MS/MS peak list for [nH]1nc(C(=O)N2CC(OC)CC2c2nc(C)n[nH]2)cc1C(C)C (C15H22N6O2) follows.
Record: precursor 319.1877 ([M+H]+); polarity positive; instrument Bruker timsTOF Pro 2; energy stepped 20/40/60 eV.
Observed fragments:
large	137.072 [C7H9N2O+]	319.188 [C15H23N6O2+]
medium	122.049	134.072 [C7H8N3+]	151.099 [C7H11N4+]	178.098 [C9H12N3O+]	183.125 [C8H15N4O+]	210.124 [C10H16N3O2+]
small	84.057 [C3H6N3+]	94.054 [C5H6N2+]	236.140 [C12H18N3O2+]	287.163 [C14H19N6O+]
Collision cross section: 179.5
